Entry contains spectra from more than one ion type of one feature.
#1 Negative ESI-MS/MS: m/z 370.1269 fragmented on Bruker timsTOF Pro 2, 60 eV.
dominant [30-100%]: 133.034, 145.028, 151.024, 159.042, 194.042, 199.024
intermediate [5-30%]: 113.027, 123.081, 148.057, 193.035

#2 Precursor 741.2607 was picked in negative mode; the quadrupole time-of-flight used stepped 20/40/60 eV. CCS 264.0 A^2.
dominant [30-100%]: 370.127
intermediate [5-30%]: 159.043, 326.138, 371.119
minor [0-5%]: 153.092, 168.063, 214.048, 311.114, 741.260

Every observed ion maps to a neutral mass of 371.1342 from 370.1269 as [M-H]-, 371.1340 from 741.2607 as [2M-H]-.
Question: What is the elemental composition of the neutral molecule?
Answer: C18H20F3NO4
Question: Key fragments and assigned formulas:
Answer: from the [2M-H]- precursor, 370.127 C18H19F3NO4-; 159.043 C8H6F3-
Question: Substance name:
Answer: 2-(1-{6-oxaspiro[2.5]octan-1-yl}-N-{[4-(trifluoromethyl)phenyl]methyl}formamido)acetic acid
Question: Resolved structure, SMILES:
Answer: O=C(O)CN(Cc1ccc(C(F)(F)F)cc1)C(=O)C1CC12CCOCC2
